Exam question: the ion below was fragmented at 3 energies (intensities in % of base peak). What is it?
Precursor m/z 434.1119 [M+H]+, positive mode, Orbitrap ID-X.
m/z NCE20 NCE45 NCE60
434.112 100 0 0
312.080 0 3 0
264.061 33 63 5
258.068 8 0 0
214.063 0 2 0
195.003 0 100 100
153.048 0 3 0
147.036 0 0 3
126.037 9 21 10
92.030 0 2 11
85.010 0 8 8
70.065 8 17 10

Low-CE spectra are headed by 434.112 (C16H22F2N5O3S2+); high-CE spectra are headed by 195.003 (C5H5F2N2O2S+).
FORMULA: C16H21F2N5O3S2
NAME: 1-{[1-(DIFLUOROMETHYL)-5-METHYL-1H-PYRAZOL-4-YL]SULFONYL}-N-[2-(2-METHYL-1,3-THIAZOL-4-YL)ETHYL]PROLINAMIDE
SMILES: Cc1nc(CCNC(=O)C2CCCN2S(=O)(=O)c2cnn(C(F)F)c2C)cs1
